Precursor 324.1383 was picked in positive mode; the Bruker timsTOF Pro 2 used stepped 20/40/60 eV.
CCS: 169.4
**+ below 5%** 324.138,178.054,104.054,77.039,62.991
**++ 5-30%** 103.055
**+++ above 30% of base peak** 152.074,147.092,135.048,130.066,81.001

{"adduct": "[M+H]+", "neutral_mass": "323.1304", "precursor_ion": "C15H22N3O3S+", "fragments": "152.074 C5H14NO2S+; 147.092 C9H11N2+; 135.048 C5H11O2S+; 130.066 C9H8N+; 81.001 CH5O2S+", "diagnostic_ions": "77.039 = phenyl", "formula": "C15H21N3O3S", "rdbe": "7", "groups": "nitrile; urea; benzene ring", "smiles": "CC(CCS(C)(=O)=O)NC(=O)NCCc1cccc(C#N)c1", "name": "1-[2-(3-cyanophenyl)ethyl]-3-(4-methanesulfonylbutan-2-yl)urea"}
